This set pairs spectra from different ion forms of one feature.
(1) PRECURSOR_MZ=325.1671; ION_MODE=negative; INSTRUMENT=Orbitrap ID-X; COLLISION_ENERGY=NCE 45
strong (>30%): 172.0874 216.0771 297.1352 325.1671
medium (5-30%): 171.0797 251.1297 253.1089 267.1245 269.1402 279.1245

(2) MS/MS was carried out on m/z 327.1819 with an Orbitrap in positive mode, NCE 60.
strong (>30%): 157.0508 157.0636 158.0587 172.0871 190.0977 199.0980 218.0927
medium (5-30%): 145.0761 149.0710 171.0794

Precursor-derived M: 326.1744 from 325.1671 as [M-H]-; 326.1746 from 327.1819 as [M+H]+.
1. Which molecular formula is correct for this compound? C18H22N4O2
2. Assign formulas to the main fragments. from the [M+H]+ precursor, 199.0980 C11H11N4+; 172.0871 C10H10N3+; 158.0587 C8H6N4+; 157.0636 C9H7N3+; 157.0508 C8H5N4+
3. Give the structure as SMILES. O=C(c1ccnc2nc(CC3CC3)[nH]c12)N1CCOCC12CCC2
